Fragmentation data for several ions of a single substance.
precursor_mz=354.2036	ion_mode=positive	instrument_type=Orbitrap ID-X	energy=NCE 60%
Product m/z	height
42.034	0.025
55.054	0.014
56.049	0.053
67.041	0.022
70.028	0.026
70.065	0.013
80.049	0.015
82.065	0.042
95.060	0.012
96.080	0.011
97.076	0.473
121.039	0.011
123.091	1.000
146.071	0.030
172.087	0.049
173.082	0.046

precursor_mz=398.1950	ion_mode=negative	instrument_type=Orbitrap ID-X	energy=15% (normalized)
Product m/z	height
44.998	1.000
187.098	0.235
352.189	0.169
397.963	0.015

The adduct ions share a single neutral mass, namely 353.1963 from 354.2036 as [M+H]+; 353.1968 from 398.1950 as [M+HCOO]-.
Proposed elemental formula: C18H23N7O. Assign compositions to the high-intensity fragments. from the [M+H]+ precursor, 173.082 C9H9N4+; 172.087 C10H10N3+; 123.091 C7H11N2+; 97.076 C5H9N2+; 56.049 C3H6N+. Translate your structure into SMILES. Cc1c(C(C)NC(=O)N2CCN(c3ccc(C#N)cn3)CC2)cnn1C.
